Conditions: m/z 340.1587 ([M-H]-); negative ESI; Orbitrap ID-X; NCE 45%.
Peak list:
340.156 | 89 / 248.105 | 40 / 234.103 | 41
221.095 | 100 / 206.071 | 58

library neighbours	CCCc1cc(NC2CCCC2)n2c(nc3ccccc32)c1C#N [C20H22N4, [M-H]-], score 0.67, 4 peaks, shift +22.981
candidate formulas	C17H27NO4S (-0.3 ppm), C15H29F2NOS2 (+0.3 ppm), C12H28ClN5O2S (+2.2 ppm), C18H23N5S (-4.2 ppm), C12H22F3N5O3 (-4.4 ppm); 18 CHNOPSFCl formulas within 5 ppm
formula	C17H27NO4S
rdbe	5
groups	sulfonamide; benzene ring
name	N-cycloheptyl-2,5-diethoxybenzenesulfonamide
smiles	C1CCCCC(NS(=O)(=O)c2cc(OCC)ccc2OCC)C1
